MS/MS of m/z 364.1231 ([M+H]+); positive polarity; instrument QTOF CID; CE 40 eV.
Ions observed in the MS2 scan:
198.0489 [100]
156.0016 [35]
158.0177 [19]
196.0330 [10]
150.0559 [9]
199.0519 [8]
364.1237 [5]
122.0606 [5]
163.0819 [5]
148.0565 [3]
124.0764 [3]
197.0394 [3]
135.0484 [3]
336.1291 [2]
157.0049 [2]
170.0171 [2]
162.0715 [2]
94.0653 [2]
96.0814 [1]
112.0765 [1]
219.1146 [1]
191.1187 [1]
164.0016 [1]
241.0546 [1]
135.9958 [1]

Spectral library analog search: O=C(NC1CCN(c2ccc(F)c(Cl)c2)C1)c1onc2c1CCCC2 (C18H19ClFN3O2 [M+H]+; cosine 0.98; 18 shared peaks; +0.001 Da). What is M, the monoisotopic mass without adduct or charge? 363.1150. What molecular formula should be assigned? C18H19ClFN3O2. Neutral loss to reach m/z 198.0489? C8H10N2O2. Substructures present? amide, aniline nitrogen, benzene ring, pyrrolidine, aryl fluoride, aryl chloride. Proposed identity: N-[1-(4-chloro-2-fluorophenyl)pyrrolidin-3-yl]-4,5,6,7-tetrahydro-2,1-benzoxazole-3-carboxamide. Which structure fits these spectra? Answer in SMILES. O=C(NC1CCN(c2ccc(Cl)cc2F)C1)c1onc2c1CCCC2.
